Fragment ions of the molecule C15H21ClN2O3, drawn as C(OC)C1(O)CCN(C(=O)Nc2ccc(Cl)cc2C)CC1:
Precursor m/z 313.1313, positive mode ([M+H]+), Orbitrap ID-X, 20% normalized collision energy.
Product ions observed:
(313.1305,11) <C15H22ClN2O3+>|(295.1209,13) <C15H20ClN2O2+>|(263.0947,19) <C14H16ClN2O+>|(172.0968,2) <C8H14NO3+>|(146.1175,60) <C7H16NO2+>|
(128.1069,82) <C7H14NO+>|(122.0600,2) <C7H8NO+>|(96.0807,100) <C6H10N+>
